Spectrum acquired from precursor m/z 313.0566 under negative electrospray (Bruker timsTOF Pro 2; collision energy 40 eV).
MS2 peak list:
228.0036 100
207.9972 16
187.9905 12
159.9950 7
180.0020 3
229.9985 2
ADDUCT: [M-H]-
FORMULA: C14H13ClF2N2O2
SMILES: CCNC(=O)COc1cc(C(F)F)nc2ccc(Cl)cc12
NAME: 2-{[6-chloro-2-(difluoromethyl)quinolin-4-yl]oxy}-N-ethylacetamide
